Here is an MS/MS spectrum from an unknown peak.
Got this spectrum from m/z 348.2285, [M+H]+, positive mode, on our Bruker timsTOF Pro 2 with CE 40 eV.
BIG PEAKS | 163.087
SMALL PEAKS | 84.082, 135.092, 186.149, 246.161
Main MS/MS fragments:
163.087 C9H11N2O+, 135.092 C8H11N2+
Which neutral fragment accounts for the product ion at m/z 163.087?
C10H19NO2
So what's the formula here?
C19H29N3O3
Inferred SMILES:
O=C(c1n[nH]c2c1CCCCC2)N1CCC(OCC2CCOC2)CC1
Name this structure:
1-{1H,4H,5H,6H,7H,8H-cyclohepta[c]pyrazole-3-carbonyl}-4-[(oxolan-3-yl)methoxy]piperidine
